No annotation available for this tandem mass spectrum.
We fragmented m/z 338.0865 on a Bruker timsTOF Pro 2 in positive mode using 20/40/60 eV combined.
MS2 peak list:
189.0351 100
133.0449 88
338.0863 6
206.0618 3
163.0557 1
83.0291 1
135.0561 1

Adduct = [M+H]+
Fragments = 189.0351 C11H6FO2+, 133.0449 C9H6F+
Formula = C16H16FNO4S
Rdbe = 9
Groups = amide; sulfone; benzene ring; furan; aryl fluoride
Smiles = CC1(NC(=O)c2ccc(-c3ccc(F)cc3)o2)CCS(=O)(=O)C1
Name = 5-(4-fluorophenyl)-N-(3-methyl-1,1-dioxo-1lambda6-thiolan-3-yl)furan-2-carboxamide
